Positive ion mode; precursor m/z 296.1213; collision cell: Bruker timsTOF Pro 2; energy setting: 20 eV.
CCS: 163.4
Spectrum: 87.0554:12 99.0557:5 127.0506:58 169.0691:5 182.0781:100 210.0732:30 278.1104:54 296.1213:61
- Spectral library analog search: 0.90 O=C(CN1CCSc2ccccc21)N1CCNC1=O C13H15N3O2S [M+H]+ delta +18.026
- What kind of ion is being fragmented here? [M+H]+
- Which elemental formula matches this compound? C14H15F2N3O2
- Output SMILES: O=C(CN1CCCc2cc(F)c(F)cc21)N1CCNC1=O
- Compound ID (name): 1-[2-(6,7-difluoro-1,2,3,4-tetrahydroquinolin-1-yl)acetyl]imidazolidin-2-one
